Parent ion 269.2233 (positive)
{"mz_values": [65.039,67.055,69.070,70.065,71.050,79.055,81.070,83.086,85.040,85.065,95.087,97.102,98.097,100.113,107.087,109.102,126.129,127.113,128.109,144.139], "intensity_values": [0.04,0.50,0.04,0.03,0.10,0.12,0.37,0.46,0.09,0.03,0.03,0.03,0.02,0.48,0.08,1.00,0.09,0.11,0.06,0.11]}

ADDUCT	[M+H]+
FORMULA	C15H28N2O2
GROUPS	urea
SMILES	CCC1(CNC(=O)NCC2CCOC2C(C)C)CC1
NAME	3-[(1-ethylcyclopropyl)methyl]-1-{[(2R,3R)-2-(propan-2-yl)oxolan-3-yl]methyl}urea
INSTRUMENT	Bruker timsTOF Pro 2
COLLISION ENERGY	40 eV
CCS	167.9
